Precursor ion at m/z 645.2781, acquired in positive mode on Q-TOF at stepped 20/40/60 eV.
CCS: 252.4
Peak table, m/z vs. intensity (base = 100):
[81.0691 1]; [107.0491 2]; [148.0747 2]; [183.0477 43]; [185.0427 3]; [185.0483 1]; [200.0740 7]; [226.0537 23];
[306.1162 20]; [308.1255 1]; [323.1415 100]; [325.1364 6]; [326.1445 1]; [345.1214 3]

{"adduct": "[2M+H]+", "neutral_mass": "322.1351", "formula": "C16H22N2O3S", "fragments": "323.1415 C16H23N2O3S+, 306.1162 C16H20NO3S+, 226.0537 C10H12NO3S+, 200.0740 C9H14NO2S+, 183.0477 C9H11O2S+", "name": "rac-(1R,2R,4S,5S)-4-amino-N-[2-(2-methanesulfonylphenyl)ethyl]bicyclo[3.1.0]hexane-2-carboxamide", "smiles": "C1C(N)C2CC2C1C(=O)NCCc1ccccc1S(C)(=O)=O"}
